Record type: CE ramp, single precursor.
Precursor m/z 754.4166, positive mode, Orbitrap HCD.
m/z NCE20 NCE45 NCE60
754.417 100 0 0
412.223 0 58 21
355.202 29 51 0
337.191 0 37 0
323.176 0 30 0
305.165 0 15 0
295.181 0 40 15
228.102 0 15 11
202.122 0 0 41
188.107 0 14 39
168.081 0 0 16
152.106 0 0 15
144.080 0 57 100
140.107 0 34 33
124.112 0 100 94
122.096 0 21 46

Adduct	[M+H]+
Formula	C43H55N5O7
Np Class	Alkaloids > Tryptophan alkaloids
Smiles	CCC1(O)CC2CN(CCc3c([nH]c4ccccc34)C(C(=O)OC)(c3cc4c(cc3OC)N(C)C3C(O)(C(N)=O)C(O)C5(CC)C=CCN6CCC43C65)C2)C1
Name	Desacetylvinblastine amide
